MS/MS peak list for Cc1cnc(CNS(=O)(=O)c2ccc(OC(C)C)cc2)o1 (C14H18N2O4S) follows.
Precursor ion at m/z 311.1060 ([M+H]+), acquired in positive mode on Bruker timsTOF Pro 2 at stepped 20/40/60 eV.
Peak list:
# Low abundance (0-5%)
81.0335, 183.0478, 188.0712, 232.1333
# Less abundant (5-30%)
109.0287, 121.0399, 293.0961
# Abundant (30-100%)
93.0338, 96.0447, 156.9959, 199.0429, 311.1063
Collision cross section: 176.6
